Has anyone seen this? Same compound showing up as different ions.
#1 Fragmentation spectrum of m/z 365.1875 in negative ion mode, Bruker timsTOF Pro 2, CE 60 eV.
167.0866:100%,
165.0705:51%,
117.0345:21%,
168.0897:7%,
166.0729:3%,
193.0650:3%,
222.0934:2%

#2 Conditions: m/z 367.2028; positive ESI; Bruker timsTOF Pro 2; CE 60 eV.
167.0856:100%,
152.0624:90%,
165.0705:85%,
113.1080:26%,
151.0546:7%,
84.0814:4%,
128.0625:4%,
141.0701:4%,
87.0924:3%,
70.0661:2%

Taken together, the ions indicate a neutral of 366.1948 from 365.1875 as [M-H]-; 366.1955 from 367.2028 as [M+H]+.
{"formula": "C22H26N2O3", "fragments": "from the [M-H]- precursor, 193.0650 C14H9O-, 167.0866 C13H11-, 165.0705 C13H9-, 117.0345 C8H5O-", "smiles": "N1(C(C)CC(=O)O)CCN(C(=O)C(c2ccccc2)c2ccccc2)CC1"}
